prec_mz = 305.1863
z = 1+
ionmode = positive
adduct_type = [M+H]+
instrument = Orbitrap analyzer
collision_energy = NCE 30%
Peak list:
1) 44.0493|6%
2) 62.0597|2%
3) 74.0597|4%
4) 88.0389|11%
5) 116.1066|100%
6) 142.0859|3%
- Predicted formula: C17H24N2O3
- Anyone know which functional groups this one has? urea; benzene ring
- Structure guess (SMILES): CC1CCOCCN1C(=O)Nc1cccc2c1OC(C)(C)C2
